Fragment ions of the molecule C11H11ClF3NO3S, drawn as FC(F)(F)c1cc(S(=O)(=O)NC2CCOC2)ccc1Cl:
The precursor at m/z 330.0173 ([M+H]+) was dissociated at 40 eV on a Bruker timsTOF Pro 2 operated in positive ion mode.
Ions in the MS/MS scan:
strong (>30%): 178.9879
medium (5-30%): 71.0496 206.9889 206.9935 226.9536 263.0157
weak (<5%): 221.9741
